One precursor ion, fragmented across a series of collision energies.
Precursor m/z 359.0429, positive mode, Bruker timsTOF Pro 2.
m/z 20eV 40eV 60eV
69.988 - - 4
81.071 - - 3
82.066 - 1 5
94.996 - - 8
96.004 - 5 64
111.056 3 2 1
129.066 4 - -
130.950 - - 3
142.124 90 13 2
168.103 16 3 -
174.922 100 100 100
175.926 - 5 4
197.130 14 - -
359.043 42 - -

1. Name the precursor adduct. [M+H]+
2. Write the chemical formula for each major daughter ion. 197.130 C10H17N2O2+, 174.922 C5H4BrS+, 168.103 C9H14NO2+, 142.124 C8H16NO+, 96.004 C5H4S+
3. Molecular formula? C14H19BrN2O2S
4. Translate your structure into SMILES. CC1(C2CC2)CN(C(=O)NCc2ccc(Br)s2)CCO1
